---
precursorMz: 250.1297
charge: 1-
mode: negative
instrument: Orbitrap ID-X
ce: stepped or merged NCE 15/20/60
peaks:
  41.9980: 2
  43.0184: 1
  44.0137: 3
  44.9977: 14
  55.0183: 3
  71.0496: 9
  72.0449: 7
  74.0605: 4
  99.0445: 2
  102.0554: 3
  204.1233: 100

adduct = [M+HCOO]-
candidate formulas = C9H19NO4 (+0.4 ppm)
formula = C9H19NO4
class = Fatty Acyls / Fatty amides
smiles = CC(C)(CO)C(O)C(=O)NCCCO
